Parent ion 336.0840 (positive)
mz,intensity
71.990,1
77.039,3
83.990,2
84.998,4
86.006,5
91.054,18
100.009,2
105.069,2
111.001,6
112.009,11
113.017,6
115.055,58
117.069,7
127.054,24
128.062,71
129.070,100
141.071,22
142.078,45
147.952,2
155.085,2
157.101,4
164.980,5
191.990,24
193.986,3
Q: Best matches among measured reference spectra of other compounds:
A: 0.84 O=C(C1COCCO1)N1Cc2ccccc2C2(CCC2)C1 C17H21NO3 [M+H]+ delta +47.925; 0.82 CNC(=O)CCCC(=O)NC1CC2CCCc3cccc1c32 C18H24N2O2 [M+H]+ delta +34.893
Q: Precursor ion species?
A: [M+H]+
Q: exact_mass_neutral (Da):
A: 335.0762
Q: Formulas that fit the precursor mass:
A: C15H14F5NS (0.0 ppm), C15H17N3O2S2 (+1.5 ppm), C13H19FNO4PS (+3.2 ppm), C13H14N5O4P (-4.8 ppm), C7H13F4N7O2S (-6.1 ppm); 86 CHNOPSFCl formulas within 10 ppm
Q: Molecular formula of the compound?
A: C15H17N3O2S2
Q: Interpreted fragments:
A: 129.070 C10H9+; 128.062 C10H8+; 115.055 C9H7+
Q: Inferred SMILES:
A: NS(=O)(=O)c1cnc(NCC2CC23CCc2ccccc23)s1
Q: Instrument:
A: Bruker timsTOF Pro 2
Q: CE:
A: 60 eV
Q: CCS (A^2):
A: 174.0
